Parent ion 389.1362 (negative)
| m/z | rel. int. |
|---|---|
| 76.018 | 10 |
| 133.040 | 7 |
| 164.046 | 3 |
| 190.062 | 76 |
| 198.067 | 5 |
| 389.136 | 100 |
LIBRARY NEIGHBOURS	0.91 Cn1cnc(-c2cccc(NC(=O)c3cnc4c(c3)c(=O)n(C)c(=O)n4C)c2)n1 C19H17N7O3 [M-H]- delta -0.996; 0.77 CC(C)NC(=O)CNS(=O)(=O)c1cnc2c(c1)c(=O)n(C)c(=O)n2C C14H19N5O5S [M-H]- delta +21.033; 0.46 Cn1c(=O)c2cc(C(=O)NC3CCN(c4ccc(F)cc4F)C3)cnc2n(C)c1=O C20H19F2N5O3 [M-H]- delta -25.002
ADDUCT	[M-H]-
NEUTRAL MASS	390.1440
FORMULA	C20H18N6O3
FRAGMENTS	198.067 C11H8N3O-; 190.062 C9H8N3O2-
SMILES	Cn1ccnc1-c1cccc(NC(=O)c2cnc3c(c2)c(=O)n(C)c(=O)n3C)c1
INSTRUMENT	Bruker timsTOF Pro 2
COLLISION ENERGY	stepped 20/40/60 eV
CCS	209.0
